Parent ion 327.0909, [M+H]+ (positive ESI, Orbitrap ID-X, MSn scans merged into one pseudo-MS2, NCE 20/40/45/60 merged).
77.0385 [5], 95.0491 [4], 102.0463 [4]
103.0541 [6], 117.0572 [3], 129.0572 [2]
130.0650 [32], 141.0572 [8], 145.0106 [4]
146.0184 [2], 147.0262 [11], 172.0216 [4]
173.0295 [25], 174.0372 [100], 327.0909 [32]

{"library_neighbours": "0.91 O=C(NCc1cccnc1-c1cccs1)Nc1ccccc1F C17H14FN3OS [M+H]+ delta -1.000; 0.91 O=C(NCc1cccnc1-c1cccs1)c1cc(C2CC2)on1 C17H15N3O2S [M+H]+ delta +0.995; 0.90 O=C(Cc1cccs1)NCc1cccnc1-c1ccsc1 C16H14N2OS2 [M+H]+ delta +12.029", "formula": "C16H14N4O2S", "smiles": "Cn1nc(C(=O)NCc2cccnc2-c2cccs2)ccc1=O"}
